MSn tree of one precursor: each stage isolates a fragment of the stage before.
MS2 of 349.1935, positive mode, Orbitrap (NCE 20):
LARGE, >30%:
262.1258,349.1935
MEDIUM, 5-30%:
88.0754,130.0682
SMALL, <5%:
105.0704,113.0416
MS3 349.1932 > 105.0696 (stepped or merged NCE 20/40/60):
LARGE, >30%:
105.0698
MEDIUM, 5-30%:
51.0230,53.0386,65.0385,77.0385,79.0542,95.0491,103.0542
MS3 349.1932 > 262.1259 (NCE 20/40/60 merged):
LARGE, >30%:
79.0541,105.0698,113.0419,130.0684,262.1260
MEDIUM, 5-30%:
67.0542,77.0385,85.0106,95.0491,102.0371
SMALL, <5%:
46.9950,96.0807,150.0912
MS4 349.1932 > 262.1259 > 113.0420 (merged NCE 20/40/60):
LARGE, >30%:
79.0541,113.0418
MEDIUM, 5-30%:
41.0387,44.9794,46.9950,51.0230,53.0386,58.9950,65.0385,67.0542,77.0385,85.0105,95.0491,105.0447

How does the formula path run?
C19H29N2O2S+ -(C11H20N2O2S)-> C8H9+
C19H29N2O2S+ -(C4H9NO)-> C15H20NOS+ -(C9H11NO)-> C6H9S+
Question: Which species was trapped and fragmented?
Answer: [M+H]+
Question: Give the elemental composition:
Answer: C19H28N2O2S
Question: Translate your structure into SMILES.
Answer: c1(CC(=O)NCC2(N3CCOCC3)CCSCC2)cccc(C)c1
